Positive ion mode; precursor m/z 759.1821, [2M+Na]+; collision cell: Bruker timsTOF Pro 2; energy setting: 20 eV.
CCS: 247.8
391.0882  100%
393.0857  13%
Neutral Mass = 368.0977
Formula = C15H20N4O3S2
